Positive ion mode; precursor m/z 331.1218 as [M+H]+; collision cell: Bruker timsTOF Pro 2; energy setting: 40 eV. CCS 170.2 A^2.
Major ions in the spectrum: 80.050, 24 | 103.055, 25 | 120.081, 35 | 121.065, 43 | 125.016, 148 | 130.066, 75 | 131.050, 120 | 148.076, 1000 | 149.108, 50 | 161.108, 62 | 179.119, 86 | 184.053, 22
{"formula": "C18H19ClN2O2", "smiles": "CN(C(=O)Cc1ccccc1Cl)C1CCOC1c1cccnc1"}
